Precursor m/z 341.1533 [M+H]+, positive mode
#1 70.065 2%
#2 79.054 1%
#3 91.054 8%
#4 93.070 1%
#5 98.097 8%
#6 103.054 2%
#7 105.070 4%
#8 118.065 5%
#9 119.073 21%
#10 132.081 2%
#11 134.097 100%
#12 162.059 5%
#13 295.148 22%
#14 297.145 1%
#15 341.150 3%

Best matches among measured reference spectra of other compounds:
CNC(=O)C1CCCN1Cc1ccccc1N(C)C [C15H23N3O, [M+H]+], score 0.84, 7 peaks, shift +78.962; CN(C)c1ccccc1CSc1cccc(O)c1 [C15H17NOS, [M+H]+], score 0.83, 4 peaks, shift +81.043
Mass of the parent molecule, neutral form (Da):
340.1457
Formula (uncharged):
C16H24N2O4S
Which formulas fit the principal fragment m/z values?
295.148 C15H23N2O2S+, 134.097 C9H12N+, 119.073 C8H9N+
Any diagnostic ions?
91.054 = benzyl/tropylium
Predicted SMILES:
CN(C(Cc1ccccc1)C(=O)O)S(=O)(=O)N1CCCCCC1
MS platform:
Bruker timsTOF Pro 2
CE:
20/40/60 eV combined
Collision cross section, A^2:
171.7
